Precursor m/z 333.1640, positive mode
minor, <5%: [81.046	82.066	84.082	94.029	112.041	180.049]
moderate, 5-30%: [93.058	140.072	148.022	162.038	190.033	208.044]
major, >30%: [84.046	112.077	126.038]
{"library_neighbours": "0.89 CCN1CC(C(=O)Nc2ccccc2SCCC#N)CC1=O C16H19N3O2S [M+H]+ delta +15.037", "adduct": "[M+H]+", "neutral_mass": "332.1558", "candidate_formulas": "C9H26FN6O2PS (+2.3 ppm), C18H24N2O2S (+2.6 ppm), C16H26FO4P (+4.4 ppm), C11H24F3N4O2P (-6.5 ppm), C17H23F3O3 (-9.7 ppm); 53 CHNOPSFCl formulas within 10 ppm", "formula": "C18H24N2O2S", "groups": "amide, lactam, thioether, benzene ring", "smiles": "CCN1CC(C(=O)Nc2ccccc2SC2CCCC2)CC1=O", "instrument": "Bruker timsTOF Pro 2", "collision_energy": "40 eV", "ccs": "187.2"}
